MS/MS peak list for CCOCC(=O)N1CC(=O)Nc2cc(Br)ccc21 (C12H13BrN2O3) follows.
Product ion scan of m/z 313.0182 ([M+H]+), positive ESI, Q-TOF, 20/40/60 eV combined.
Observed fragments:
s [> 30 %]: [131.061 [C8H7N2+],132.068 [C8H8N2+],159.056 [C9H7N2O+],160.063 [C9H8N2O+],188.058 [C10H8N2O2+],206.106 [C11H14N2O2+],210.987 [C8H8BrN2+]]
